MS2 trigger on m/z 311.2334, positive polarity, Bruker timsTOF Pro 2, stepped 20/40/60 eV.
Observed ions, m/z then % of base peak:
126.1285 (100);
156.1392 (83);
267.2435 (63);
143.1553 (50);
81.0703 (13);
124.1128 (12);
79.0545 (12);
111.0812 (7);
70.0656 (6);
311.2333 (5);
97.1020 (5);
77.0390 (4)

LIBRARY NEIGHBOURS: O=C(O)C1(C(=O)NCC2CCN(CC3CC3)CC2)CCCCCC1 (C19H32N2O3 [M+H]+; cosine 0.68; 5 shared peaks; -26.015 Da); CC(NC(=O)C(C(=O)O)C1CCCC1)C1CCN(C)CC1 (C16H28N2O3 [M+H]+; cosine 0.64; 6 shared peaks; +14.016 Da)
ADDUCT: [M+H]+
FORMULA: C17H30N2O3
FRAGMENTS: 267.2435 C16H31N2O+, 156.1392 C9H18NO+, 126.1285 C8H16N+
SMILES: CC(NC(=O)C1(C(=O)O)CCCCCC1)C1CCN(C)CC1
NAME: 1-{[1-(1-methylpiperidin-4-yl)ethyl]carbamoyl}cycloheptane-1-carboxylic acid
